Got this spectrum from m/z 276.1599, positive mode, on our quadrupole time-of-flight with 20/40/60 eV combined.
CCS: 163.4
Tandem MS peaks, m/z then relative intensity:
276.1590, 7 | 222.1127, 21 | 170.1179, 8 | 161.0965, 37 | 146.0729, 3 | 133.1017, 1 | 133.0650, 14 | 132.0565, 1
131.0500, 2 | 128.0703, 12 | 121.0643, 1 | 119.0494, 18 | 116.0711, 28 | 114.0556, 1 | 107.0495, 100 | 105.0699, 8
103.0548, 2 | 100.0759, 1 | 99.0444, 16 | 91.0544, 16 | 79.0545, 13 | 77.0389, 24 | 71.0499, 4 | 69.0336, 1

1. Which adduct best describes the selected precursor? [M+H]+
2. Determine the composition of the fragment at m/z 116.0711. C5H10NO2+
3. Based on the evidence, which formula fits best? C16H21NO3
4. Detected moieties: amide; benzene ring
5. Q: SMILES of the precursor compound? O=C(NCc1ccccc1OCC1CC1)C1CCOC1
